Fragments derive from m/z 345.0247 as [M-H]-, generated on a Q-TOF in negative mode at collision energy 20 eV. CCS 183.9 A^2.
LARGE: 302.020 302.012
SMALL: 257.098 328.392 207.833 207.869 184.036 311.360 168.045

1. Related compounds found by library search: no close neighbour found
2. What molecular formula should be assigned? C16H15BrN2O2
3. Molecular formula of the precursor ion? C16H14BrN2O2-
4. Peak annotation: 302.020 C15H13BrNO-
5. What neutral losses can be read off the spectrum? CHNO (isocyanic acid) to 302.020
6. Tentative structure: Cc1ccccc1C(=O)NC(C(N)=O)c1cccc(Br)c1
